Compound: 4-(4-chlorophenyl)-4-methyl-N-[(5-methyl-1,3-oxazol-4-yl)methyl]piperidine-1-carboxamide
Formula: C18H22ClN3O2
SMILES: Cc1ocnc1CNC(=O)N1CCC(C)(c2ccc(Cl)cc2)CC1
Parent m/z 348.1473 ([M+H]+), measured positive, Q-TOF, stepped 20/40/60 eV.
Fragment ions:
STRONG, over 30%:
96.045 [C5H6NO+] 151.032 [C9H8Cl+] 210.105 [C12H17ClN+] 236.085 [C13H15ClNO+] 253.111 [C13H18ClN2O+] 348.148 [C18H23ClN3O2+]
MEDIUM, 5 to 30%:
115.055 [C9H7+] 116.062 [C9H8+] 125.016 [C7H6Cl+] 139.051 [C6H7N2O2+] 165.048 [C10H10Cl+] 194.074 [C11H13ClN+]
CCS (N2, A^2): 183.2
